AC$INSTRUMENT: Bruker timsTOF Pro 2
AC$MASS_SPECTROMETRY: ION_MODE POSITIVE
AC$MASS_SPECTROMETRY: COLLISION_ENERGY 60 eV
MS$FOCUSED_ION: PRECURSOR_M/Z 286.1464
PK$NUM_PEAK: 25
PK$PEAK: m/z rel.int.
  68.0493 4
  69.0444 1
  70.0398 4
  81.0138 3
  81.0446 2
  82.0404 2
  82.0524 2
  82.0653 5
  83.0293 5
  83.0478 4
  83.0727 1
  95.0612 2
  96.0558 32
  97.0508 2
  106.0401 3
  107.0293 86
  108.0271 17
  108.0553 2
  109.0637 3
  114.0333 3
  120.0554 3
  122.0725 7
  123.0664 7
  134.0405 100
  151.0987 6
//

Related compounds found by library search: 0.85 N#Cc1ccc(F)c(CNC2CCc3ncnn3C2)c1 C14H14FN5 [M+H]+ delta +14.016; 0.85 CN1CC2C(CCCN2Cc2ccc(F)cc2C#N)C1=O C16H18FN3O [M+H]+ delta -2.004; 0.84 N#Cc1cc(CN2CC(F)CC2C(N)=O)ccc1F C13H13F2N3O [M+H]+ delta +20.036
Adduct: [M+H]+
State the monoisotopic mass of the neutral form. 285.1390
Formula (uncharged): C15H16FN5
What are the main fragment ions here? 134.0405 C8H5FN+, 107.0293 C7H4F+, 96.0558 C4H6N3+
Q: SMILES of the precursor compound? N#Cc1ccc(F)c(CN2CCCC(c3nnc[nH]3)C2)c1
